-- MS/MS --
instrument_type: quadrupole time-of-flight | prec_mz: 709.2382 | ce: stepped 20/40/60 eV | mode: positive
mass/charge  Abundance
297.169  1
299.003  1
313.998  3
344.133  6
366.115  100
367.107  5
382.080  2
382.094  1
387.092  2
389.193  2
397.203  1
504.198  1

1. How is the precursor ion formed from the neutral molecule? [2M+Na]+
2. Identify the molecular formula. C19H21NO3S
3. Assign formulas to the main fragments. 366.115 C19H21NNaO3S+
